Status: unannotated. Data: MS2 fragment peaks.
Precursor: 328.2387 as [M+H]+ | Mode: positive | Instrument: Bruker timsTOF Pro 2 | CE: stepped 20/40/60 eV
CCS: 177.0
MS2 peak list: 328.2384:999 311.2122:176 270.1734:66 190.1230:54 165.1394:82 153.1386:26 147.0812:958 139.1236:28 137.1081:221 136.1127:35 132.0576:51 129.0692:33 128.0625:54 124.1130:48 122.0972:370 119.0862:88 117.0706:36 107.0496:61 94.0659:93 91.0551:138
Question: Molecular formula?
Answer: C20H29N3O
Question: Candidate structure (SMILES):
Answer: NC1CC2(C1)C1CCCN1CCN2CCc1ccc2c(c1)CCO2
